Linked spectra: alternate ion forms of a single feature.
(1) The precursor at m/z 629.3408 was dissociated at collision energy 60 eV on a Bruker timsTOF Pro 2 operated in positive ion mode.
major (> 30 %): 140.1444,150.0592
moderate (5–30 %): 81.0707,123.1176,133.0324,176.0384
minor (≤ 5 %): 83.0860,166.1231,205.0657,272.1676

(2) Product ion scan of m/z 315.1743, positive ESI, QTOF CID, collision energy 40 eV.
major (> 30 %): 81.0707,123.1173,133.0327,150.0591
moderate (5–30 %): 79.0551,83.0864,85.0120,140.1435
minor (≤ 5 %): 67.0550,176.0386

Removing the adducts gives 314.1668 from 629.3408 as [2M+H]+, 314.1670 from 315.1743 as [M+H]+.
Based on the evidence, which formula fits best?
C15H26N2O3S
Major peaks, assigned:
from the [2M+H]+ precursor, 150.0592 C5H12NO2S+, 140.1444 C9H18N+, 133.0324 C5H9O2S+, 123.1176 C9H15+, 81.0707 C6H9+
Enter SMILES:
O=C(NCC1CCCS1(=O)=O)NC1CC1C1CCCCC1
What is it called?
3-(2-cyclohexylcyclopropyl)-1-[(1,1-dioxo-1lambda6-thiolan-2-yl)methyl]urea
